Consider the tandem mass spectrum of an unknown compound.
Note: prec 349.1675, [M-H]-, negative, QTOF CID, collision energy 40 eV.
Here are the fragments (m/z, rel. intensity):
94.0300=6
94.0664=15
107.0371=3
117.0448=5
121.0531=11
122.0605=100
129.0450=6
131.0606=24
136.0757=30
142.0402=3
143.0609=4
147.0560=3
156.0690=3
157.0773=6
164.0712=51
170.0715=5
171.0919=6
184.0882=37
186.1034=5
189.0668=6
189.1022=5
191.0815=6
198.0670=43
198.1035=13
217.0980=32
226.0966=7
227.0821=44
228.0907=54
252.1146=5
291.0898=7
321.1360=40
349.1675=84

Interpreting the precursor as [M-H]- gives M = 349.1675 + 1.0073, i.e. 350.1748 Da.
formula_candidates=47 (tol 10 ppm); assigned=C20H22N4O2; error=+1.4 ppm; rdbe=12
Here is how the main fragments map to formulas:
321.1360 C18H17N4O2-, loss of ethylene (C2H4)
217.0980 C12H13N2O2-, loss of C8H8N2
198.1035 C12H12N3-, loss of C8H9NO2
198.0670 C11H8N3O-, loss of C9H13NO
184.0882 C11H10N3-, loss of C9H11NO2
164.0712 C9H10NO2-, loss of C11H11N3
131.0606 C8H7N2-, loss of C12H14N2O2
122.0605 C7H8NO-, loss of C13H13N3O
94.0664 C6H8N-, loss of C14H13N3O2
Substructures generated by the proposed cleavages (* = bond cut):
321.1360 *c1cc(C(=O)N2CCCC2c2nc3ccccc3n2C)cc(=O)[nH]1
217.0980 *C1CCCN1C(=O)c1cc(CC)[nH]c(=O)c1
198.1035 *N1CCCC1c1nc2ccccc2n1C
184.0882 *N1CCCC1c1nc2ccccc2n1*
Best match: N1(C(=O)c2cc(CC)[nH]c(=O)c2)CCCC1c1nc2ccccc2n1C [C20H22N4O2]
